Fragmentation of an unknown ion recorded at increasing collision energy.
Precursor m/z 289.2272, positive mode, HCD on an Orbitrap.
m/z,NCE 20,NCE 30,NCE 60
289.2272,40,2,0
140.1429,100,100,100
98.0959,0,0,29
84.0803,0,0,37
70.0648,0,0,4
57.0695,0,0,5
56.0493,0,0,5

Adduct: [M+H]+. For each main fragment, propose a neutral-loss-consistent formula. 140.1429 C9H18N+; 98.0959 C6H12N+; 84.0803 C5H10N+. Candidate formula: C18H28N2O. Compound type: Amino acids, peptides, and analogues. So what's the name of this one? Levobupivacaine. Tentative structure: CCCCN1CCCCC1C(=O)Nc1c(C)cccc1C.
